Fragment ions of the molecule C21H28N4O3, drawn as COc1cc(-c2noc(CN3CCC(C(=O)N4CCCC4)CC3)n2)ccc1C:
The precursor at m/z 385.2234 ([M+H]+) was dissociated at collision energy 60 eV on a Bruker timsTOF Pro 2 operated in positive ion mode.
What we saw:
96.0816 100 C6H10N+;
166.1232 54 C10H16NO+;
126.0919 25 C7H12NO+;
152.1076 20 C9H14NO+;
195.1497 19 C11H19N2O+;
98.0607 13 C5H8NO+;
84.0816 9 C5H10N+;
94.0659 8 C6H8N+;
98.0971 7 C6H12N+;
124.0765 5 C7H10NO+;
108.0813 4 C7H10N+;
81.0579 3 C5H7N+;
79.0551 2 C6H7+;
70.0659 2 C4H8N+
Ion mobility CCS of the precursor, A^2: 205.7
